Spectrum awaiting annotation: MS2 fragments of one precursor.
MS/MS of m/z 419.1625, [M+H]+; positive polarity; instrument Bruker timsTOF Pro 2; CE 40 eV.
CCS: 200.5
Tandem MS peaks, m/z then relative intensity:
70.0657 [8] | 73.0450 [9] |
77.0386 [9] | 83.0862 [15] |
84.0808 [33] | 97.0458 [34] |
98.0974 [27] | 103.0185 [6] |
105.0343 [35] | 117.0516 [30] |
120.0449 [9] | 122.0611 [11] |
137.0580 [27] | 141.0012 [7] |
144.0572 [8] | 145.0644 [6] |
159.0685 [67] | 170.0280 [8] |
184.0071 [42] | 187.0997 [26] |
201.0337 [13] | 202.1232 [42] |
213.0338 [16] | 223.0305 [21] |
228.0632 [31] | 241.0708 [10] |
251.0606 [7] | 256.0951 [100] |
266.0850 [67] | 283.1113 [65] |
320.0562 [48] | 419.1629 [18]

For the [M+H]+ case the neutral comes to 419.1625 - 1.0073 = 418.1552 Da.
Considering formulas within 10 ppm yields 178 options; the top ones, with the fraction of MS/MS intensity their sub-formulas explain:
C23H23N4O2P -1.5 ppm, 94%
C17H20ClFN10 +1.7 ppm, 96%
C19H25F3N2O3S +3.4 ppm, 93%
Product-ion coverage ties C19H25F3N2O3S with C17H20ClFN10; formula assigned as C19H25F3N2O3S (+3.4 ppm, RDBE 7).
Here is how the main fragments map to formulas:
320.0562 C13H13F3NO3S+, loss of C6H13N
283.1113 C13H19N2O3S+, loss of C6H7F3
266.0850 C13H16NO3S+, loss of C6H10F3N
256.0951 C13H13F3NO+, loss of C6H13NO2S
228.0632 C11H9F3NO+, loss of C8H17NO2S
184.0071 C7H6NO3S+, loss of C12H20F3N
84.0808 C5H10N+, loss of C14H16F3NO3S; tetrahydropyridinium (piperidine type)
Fragment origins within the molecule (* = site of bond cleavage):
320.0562 *S(=O)(=O)c1ccc(C(=O)NC(C)(C2CC2)C(F)(F)F)cc1
283.1113 *NC(=O)c1ccc(S(=O)(=O)N2CCCCC2C)cc1
266.0850 *C(=O)c1ccc(S(=O)(=O)N2CCCCC2C)cc1
256.0951 *c1ccc(C(=O)NC(C)(C2CC2)C(F)(F)F)cc1
The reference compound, FC(F)(F)C(C)(NC(=O)c1ccc(S(=O)(=O)N2CCCCC2C)cc1)C1CC1, has the formula C19H25F3N2O3S.
Caveat: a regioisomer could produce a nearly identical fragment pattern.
